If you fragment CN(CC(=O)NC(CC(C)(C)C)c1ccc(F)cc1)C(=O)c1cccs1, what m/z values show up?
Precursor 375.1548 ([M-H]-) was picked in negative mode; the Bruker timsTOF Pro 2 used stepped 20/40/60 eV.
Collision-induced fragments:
291.152|100 "C16H20FN2O2-", 82.996|39 "C4H3S-", 276.129|23 "C15H17FN2O2-", 97.006|18, 375.155|16 "C20H24FN2O2S-", 154.033|7 "C7H8NOS-", 140.017|5 "C6H6NOS-", 139.010|5 "C6H5NOS-"
CCS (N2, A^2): 191.3
